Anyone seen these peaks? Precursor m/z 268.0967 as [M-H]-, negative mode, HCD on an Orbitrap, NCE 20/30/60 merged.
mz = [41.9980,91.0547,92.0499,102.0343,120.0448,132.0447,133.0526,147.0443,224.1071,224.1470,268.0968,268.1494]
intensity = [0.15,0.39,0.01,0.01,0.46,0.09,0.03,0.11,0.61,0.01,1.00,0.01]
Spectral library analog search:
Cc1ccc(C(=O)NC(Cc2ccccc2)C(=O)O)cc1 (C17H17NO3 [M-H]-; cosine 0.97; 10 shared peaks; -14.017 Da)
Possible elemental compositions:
C10H16N5O2P (-0.7 ppm), C16H15NO3 (-4.5 ppm), C14H14F3NO (+4.6 ppm); 13 CHNOPSFCl formulas within 5 ppm
Formula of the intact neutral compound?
C16H15NO3
Ion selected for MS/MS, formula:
C16H14NO3-
Major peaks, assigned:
224.1071 C15H14NO-; 120.0448 C7H6NO-; 91.0547 C7H7-
Which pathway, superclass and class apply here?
Amino acids and Peptides > Small peptides > Dipeptides
Predicted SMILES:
C(=O)(NC(Cc1ccccc1)C(=O)O)c1ccccc1
So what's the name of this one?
N-Benzoyl-l-phenylalanine
